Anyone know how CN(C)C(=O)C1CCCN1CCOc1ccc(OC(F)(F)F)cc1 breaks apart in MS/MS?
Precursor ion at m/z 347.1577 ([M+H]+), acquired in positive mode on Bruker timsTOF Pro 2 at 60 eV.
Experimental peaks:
M/Z                   Relative intensity
-------------------------------------------
96.081                100
97.089                38
82.066                29
91.055                25
274.106               12
95.030                8
68.050                5
205.047               5
Collision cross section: 176.8
